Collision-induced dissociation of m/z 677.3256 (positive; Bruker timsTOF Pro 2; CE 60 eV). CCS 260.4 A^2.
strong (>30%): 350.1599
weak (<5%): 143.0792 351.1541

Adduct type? [2M+Na]+
Formula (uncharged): C17H21N5O2
What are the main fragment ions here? 350.1599 C17H21N5NaO2+
Unsaturation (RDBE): 10
Compound: N-methyl-2-[1-(1-phenyl-1H-1,2,4-triazole-3-carbonyl)piperidin-4-yl]acetamide
Which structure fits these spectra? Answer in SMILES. C1CN(C(=O)c2ncn(-c3ccccc3)n2)CCC1CC(=O)NC
